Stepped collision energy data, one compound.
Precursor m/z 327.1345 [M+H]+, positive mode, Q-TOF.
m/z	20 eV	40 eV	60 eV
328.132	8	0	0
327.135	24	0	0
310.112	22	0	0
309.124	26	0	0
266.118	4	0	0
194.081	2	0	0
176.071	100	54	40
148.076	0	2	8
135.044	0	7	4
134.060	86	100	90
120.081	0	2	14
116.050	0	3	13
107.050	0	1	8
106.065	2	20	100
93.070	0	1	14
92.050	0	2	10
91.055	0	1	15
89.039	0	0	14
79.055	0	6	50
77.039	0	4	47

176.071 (C10H10NO2+) dominates at low energy and 106.065 (C7H8N+) at high energy.
fragments: 309.124 C18H17N2O3+; 176.071 C10H10NO2+; 134.060 C8H8NO+; 120.081 C8H10N+; 116.050 C8H6N+; 106.065 C7H8N+; 93.070 C7H9+; 91.055 C7H7+
formula: C18H18N2O4
smiles: NC(=O)c1cccc(COC(=O)c2cc3c([nH]c2=O)CCCC3)c1
name: (3-carbamoylphenyl)methyl 2-oxo-1,2,5,6,7,8-hexahydroquinoline-3-carboxylate
